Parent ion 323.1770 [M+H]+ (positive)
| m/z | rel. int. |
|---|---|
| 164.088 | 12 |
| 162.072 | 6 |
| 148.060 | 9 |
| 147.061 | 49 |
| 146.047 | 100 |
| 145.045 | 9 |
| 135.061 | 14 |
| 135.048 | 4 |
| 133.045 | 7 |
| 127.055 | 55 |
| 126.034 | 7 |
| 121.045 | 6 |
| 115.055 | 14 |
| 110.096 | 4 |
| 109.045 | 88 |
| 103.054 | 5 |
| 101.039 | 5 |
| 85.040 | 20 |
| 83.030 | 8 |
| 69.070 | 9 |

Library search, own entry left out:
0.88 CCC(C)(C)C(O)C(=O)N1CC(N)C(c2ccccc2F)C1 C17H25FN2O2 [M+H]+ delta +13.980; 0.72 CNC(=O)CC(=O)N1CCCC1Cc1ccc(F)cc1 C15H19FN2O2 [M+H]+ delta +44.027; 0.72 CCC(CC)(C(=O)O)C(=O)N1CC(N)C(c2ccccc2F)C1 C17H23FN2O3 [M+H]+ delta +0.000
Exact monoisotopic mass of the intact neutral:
322.1693
Molecular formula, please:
C17H23FN2O3
Which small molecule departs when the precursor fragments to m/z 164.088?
C7H13NO3
Sum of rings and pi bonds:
7
Candidate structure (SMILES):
CCC(CC)(C(=O)O)C(=O)N1CC(N)C(c2cccc(F)c2)C1
Assigned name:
rac-2-[(3R,4S)-3-amino-4-(3-fluorophenyl)pyrrolidine-1-carbonyl]-2-ethylbutanoic acid
Instrument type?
Bruker timsTOF Pro 2
Which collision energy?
60 eV
Collision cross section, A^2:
172.4
